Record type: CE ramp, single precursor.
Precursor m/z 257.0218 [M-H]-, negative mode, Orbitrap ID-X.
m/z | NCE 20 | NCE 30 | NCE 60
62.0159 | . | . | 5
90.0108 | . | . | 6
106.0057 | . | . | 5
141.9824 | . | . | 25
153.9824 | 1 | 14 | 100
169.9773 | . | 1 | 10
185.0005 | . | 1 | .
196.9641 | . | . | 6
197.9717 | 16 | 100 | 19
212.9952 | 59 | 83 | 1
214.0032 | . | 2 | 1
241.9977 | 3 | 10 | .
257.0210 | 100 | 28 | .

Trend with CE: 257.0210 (C11H10ClO5-) dominant early, 153.9824 (C7H3ClO2-) dominant late.
Fragments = 241.9977 C10H7ClO5-; 212.9952 C9H6ClO4-; 197.9717 C8H3ClO4-; 153.9824 C7H3ClO2-; 141.9824 C6H3ClO2-
Formula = C11H11ClO5
Smiles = COc1cc2c(c(O)c1Cl)C(=O)OC(C)C2O
Name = 4-hydroxy-6-methoxy-7-chloromellein
